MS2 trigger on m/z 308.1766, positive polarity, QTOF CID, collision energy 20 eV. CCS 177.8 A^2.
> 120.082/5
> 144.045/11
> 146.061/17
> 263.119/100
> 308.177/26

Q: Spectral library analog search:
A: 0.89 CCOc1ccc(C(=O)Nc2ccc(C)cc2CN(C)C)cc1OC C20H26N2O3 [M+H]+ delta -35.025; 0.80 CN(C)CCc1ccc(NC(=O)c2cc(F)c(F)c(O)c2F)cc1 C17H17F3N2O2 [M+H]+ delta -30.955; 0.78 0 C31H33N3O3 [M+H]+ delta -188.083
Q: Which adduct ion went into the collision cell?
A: [M+H]+
Q: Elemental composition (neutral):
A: C19H21N3O
Q: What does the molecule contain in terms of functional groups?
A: amide, tertiary amine, benzene ring, indole
Q: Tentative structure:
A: Cc1ccc(NC(=O)c2ccc3[nH]ccc3c2)c(CN(C)C)c1
